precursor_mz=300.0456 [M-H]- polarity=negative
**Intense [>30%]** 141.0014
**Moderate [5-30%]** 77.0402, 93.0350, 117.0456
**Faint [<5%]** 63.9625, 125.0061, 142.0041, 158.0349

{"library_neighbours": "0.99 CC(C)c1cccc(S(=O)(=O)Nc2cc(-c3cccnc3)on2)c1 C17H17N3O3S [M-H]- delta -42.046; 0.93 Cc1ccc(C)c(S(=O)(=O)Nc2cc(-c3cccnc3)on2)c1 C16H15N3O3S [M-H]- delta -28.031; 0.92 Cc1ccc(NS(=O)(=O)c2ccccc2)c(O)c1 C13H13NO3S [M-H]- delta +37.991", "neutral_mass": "301.0521", "candidate_formulas": "C14H11N3O3S (+2.5 ppm), C12H13F2N3S2 (+3.3 ppm), C10H17ClFNO4S (-7.3 ppm); 53 CHNOPSFCl formulas within 10 ppm", "formula": "C14H11N3O3S", "smiles": "O=S(=O)(Nc1cc(-c2cccnc2)on1)c1ccccc1", "name": "N-[5-(pyridin-3-yl)-1,2-oxazol-3-yl]benzenesulfonamide", "instrument": "Bruker timsTOF Pro 2", "collision_energy": "40 eV", "ccs": "167.6"}
